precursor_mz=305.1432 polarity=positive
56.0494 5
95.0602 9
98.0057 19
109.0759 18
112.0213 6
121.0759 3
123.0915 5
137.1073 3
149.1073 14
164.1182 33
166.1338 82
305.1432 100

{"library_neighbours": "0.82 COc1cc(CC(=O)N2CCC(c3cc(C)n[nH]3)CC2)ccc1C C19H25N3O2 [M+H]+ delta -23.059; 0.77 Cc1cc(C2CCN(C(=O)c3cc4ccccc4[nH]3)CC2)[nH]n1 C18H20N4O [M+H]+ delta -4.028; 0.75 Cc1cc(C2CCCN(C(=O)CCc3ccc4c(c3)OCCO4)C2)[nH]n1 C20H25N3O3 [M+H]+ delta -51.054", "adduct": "[M+H]+", "formula": "C15H20N4OS", "fragments": "166.1338 C9H16N3+; 164.1182 C9H14N3+; 149.1073 C9H13N2+; 109.0759 C6H9N2+; 98.0057 C4H4NS+", "smiles": "Cc1cc(C2CCN(C(=O)CCc3cncs3)CC2)n[nH]1", "instrument": "Orbitrap ID-X", "collision_energy": "NCE 20/45/60 merged"}
